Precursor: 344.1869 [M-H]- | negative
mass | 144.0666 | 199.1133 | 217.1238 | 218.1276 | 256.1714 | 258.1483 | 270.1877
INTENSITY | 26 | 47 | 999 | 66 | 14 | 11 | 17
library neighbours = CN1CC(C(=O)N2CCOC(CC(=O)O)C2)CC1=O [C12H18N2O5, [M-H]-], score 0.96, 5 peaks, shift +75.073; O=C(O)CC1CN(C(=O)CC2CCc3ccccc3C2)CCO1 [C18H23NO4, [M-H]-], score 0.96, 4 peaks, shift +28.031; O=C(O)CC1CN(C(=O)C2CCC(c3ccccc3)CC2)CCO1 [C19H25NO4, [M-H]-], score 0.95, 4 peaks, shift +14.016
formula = C20H27NO4
smiles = C1(CC(=O)O)CN(C(=O)CC2CCC(c3ccccc3)CC2)CCO1
instrument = Bruker timsTOF Pro 2
collision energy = 40 eV
ccs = 185.0
